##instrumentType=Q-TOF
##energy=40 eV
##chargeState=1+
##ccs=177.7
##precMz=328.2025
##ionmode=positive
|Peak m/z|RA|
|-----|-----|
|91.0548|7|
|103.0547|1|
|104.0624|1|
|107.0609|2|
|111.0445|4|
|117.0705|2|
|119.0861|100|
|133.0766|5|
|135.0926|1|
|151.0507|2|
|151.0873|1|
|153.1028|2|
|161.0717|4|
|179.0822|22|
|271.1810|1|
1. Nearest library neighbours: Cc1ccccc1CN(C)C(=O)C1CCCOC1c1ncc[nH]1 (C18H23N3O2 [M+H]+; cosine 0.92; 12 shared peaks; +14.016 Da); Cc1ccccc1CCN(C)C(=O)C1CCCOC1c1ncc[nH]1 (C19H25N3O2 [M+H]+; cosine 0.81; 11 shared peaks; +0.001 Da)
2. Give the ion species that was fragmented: [M+H]+
3. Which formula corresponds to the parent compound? C19H25N3O2
4. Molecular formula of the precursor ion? C19H26N3O2+
5. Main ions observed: 179.0822 C9H11N2O2+; 119.0861 C9H11+; 91.0548 C7H7+
6. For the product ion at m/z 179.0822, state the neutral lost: C10H15N
7. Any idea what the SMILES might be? Cc1ccc(CN(C)C(=O)C2CCCOC2c2ncc[nH]2)cc1C
